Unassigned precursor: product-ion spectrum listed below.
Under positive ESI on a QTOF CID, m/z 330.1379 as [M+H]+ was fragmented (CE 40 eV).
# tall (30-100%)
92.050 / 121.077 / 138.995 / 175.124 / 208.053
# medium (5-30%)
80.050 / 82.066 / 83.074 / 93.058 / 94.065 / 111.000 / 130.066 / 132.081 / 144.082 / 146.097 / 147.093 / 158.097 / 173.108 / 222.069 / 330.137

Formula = C18H20ClN3O
Smiles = O=C(NC1CCN(Cc2ccccn2)CC1)c1cccc(Cl)c1
